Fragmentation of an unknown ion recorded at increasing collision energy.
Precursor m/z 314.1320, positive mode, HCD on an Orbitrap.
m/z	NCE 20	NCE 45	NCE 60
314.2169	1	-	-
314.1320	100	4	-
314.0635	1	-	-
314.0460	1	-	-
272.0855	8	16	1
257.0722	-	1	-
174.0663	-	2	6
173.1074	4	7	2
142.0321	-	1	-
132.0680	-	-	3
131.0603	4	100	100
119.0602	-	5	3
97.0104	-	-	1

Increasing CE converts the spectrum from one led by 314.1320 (C17H20N3OS+) to one led by 131.0603 (C8H7N2+).
1. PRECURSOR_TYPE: [M+H]+
2. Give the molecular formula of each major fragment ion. 272.0855 C14H14N3OS+; 131.0603 C8H7N2+
3. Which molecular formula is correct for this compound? C17H19N3OS
4. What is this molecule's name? N-{[1-(PROPAN-2-YL)-1H-1,3-BENZODIAZOL-5-YL]METHYL}-2-(THIOPHEN-3-YL)ACETAMIDE
5. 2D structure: CC(C)n1cnc2cc(CNC(=O)Cc3ccsc3)ccc21
